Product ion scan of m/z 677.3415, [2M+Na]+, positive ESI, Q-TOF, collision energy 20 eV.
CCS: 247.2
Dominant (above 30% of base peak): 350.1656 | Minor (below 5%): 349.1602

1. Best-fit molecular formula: C16H23F2N3O2
